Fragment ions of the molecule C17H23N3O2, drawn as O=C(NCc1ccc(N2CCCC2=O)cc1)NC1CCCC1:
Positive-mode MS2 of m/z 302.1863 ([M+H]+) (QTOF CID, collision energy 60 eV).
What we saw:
m/z 69.0338, 17 "C4H5O+" / 77.0387, 3 "C6H5+" / 79.0539, 4 "C6H7+" / 90.0467, 6 "C7H6+" / 91.0543, 13 "C7H7+" / 106.0656, 100 "C7H8N+" / 116.0620, 4 "C9H8+" / 118.0657, 22 "C8H8N+" / 119.0735, 24 "C8H9N+" / 129.0702, 3 "C10H9+" / 130.0652, 2 "C9H8N+" / 131.0867, 11 "C10H11+" / 144.0815, 15 "C10H10N+" / 146.0974, 9 "C10H12N+" / 162.0922, 20 "C10H12NO+" / 174.0918, 28 "C11H12NO+"
Ion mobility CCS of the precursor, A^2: 176.1
